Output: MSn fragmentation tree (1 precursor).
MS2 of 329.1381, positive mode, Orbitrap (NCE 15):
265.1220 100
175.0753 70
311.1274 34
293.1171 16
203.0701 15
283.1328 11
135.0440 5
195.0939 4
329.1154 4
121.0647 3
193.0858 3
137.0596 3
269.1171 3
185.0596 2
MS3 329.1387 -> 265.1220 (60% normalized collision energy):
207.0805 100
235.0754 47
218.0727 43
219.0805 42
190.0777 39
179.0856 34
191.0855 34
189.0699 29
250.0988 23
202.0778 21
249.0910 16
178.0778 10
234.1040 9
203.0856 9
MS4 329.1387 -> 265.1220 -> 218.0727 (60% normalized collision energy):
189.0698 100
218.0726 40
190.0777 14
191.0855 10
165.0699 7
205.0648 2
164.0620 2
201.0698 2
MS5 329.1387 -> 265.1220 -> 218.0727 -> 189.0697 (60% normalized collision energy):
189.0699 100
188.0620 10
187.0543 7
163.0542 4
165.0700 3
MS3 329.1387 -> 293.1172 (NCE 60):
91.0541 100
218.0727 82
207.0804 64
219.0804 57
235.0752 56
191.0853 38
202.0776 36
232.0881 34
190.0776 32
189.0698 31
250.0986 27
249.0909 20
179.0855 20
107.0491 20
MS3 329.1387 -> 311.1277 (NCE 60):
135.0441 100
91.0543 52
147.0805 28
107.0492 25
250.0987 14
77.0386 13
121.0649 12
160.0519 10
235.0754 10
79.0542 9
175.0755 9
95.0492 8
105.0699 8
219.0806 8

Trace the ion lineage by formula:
C19H21O5+ -(CH4O3)-> C18H17O2+ -(C2H7O)-> C16H10O+ -(CHO)-> C15H9+
C19H21O5+ -(H4O2)-> C19H17O3+
C19H21O5+ -(H2O)-> C19H19O4+
adduct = [M+H]+
formula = C19H20O5
class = Stilbenes
smiles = c1cccc(OC)c1C(CCC(=O)O)C(=O)c1ccccc1OC
name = 4,5-bis(2-methoxyphenyl)-5-oxopentanoic acid
